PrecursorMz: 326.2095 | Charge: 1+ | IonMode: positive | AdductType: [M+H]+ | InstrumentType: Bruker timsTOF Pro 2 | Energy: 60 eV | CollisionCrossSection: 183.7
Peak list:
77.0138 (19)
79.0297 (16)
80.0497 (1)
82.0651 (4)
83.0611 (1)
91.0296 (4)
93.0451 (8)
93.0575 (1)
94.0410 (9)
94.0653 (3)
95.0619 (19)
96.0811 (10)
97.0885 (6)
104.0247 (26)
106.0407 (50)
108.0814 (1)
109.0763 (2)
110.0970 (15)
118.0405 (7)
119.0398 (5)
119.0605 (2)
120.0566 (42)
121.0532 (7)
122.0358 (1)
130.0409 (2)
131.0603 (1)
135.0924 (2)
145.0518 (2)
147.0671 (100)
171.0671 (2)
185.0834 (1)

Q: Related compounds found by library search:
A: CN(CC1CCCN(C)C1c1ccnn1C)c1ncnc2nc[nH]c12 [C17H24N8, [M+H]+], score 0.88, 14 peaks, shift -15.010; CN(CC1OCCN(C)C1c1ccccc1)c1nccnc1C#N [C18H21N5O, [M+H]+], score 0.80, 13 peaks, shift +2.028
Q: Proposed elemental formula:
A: C17H23N7
Q: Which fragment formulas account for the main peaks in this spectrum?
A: 147.0671 C7H7N4+; 120.0566 C6H6N3+; 106.0407 C5H4N3+; 104.0247 C5H2N3+; 95.0619 C5H7N2+
Q: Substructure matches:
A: tertiary amine, nitrile, piperidine, pyrazole
Q: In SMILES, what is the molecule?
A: CN(CC1CCCN(C)C1c1ccnn1C)c1cnc(C#N)cn1
